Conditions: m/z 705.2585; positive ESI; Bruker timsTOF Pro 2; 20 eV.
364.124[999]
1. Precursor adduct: [2M+Na]+
2. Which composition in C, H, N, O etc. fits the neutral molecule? C19H17F2N3O
3. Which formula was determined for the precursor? C38H34F4N6NaO2+
